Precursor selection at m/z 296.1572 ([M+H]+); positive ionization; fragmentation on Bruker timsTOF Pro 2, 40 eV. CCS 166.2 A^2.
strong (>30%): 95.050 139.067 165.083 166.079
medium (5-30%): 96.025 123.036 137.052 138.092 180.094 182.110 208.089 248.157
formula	C15H19F2N3O
smiles	O=C(N1CCN(c2cccc(F)n2)CC1)C1(F)CCCC1
